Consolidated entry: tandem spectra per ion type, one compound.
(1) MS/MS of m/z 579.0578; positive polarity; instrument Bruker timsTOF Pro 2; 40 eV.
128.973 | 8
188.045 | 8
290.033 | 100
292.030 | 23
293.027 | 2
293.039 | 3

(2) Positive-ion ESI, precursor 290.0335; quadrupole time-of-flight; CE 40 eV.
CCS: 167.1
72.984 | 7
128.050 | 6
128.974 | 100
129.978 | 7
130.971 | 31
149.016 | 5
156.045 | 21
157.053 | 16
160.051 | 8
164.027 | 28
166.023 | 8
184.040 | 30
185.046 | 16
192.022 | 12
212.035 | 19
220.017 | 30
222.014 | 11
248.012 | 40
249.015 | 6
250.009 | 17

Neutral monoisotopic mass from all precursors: 289.0253 from 579.0578 as [2M+H]+, 289.0262 from 290.0335 as [M+H]+.
Formula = C13H8ClN3O3
Fragments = from the [2M+H]+ precursor, 290.033 C13H9ClN3O3+; 188.045 C9H6N3O2+
Smiles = O=C(Nc1cccc(-c2nnco2)c1)c1ccc(Cl)o1
